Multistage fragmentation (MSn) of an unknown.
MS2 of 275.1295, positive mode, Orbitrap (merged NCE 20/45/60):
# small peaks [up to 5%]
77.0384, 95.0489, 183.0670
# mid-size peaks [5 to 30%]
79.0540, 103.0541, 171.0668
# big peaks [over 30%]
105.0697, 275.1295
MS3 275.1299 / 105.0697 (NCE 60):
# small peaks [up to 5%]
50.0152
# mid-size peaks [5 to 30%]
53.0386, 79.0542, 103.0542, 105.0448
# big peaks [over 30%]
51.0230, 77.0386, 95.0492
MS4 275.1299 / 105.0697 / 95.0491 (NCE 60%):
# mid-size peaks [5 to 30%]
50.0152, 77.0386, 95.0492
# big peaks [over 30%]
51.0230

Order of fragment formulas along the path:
C17H15N4+, minus C9H6N4 gives C8H9+
adduct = [M+H]+
formula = C17H14N4
smiles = C(Cc1ccccc1)Nc1ncnc2ccc(C#N)cc12
name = Senexin A
